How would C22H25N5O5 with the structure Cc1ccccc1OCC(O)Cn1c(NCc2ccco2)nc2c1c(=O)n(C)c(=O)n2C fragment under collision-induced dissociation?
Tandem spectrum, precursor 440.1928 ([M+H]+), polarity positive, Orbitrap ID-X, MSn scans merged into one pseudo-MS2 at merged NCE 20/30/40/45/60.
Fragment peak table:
53.038 / 14 [C4H5+]
70.065 / 10 [C4H8N+]
81.033 / 97 [C5H5O+]
84.044 / 20
91.054 / 11 [C7H7+]
96.081 / 13
119.085 / 12 [C9H11+]
147.080 / 18 [C10H11O+]
152.082 / 10
177.077 / 19 [C8H9N4O+]
179.093 / 13 [C8H11N4O+]
192.113 / 36
208.083 / 9 [C8H10N5O2+]
234.098 / 90 [C10H12N5O2+]
235.155 / 46
238.093 / 12 [C9H12N5O3+]
246.099 / 14 [C11H12N5O2+]
264.109 / 60 [C11H14N5O3+]
372.166 / 77 [C18H22N5O4+]
440.192 / 100 [C22H26N5O5+]
